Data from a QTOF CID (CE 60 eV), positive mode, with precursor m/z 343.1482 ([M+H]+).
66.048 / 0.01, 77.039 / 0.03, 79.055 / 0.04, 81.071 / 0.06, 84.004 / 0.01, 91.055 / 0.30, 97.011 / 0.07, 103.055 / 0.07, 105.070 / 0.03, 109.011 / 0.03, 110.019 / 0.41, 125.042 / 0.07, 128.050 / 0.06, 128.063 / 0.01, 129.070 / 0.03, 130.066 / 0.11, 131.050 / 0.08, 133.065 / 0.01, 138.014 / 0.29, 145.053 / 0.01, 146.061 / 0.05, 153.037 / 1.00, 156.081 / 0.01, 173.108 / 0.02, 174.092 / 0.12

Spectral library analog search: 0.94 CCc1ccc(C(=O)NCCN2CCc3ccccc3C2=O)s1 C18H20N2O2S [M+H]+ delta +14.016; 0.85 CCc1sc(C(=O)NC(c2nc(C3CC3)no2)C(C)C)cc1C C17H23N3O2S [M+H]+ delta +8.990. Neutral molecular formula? C19H22N2O2S. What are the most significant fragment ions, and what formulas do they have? 174.092 C11H12NO+, 153.037 C8H9OS+, 138.014 C7H6OS+, 131.050 C9H7O+, 130.066 C9H8N+, 110.019 C6H6S+, 97.011 C5H5S+, 91.055 C7H7+. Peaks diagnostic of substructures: 91.055 = benzyl/tropylium. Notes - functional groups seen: amide; lactam; benzene ring; thiophene. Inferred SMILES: CCc1sc(C(=O)NCCN2CCc3ccccc3C2=O)cc1C.
